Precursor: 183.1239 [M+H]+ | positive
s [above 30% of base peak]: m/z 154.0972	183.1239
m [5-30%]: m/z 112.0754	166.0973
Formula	C8H14N4O
Smiles	NCc1nnc(N2CCCCC2)o1
Instrument	Orbitrap ID-X
Collision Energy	NCE 20
